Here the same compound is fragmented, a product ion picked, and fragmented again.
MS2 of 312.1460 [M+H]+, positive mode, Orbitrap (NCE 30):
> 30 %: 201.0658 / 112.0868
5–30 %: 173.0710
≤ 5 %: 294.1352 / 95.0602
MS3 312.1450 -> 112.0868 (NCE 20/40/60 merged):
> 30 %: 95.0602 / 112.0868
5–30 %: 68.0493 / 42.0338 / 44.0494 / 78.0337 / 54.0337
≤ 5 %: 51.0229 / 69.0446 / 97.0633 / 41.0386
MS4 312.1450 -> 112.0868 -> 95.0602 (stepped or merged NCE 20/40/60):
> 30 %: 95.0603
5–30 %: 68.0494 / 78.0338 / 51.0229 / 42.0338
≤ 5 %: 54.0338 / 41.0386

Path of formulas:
C16H18N5O2+ -(C11H8N2O2)-> C5H10N3+ -(H3N)-> C5H7N2+
FORMULA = C16H17N5O2
SMILES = Cc1n[nH]c(C)c1NC(=O)CCc1nc(=O)c2ccccc2[nH]1
